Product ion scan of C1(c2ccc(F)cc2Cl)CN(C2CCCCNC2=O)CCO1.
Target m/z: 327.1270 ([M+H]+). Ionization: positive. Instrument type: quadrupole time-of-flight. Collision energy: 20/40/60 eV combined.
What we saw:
72.045 51
84.082 836
86.097 23
112.076 44
121.045 20
126.092 40
137.108 31
143.006 28
148.056 116
155.118 273
157.022 71
184.033 78
216.059 35
299.133 61
327.128 999
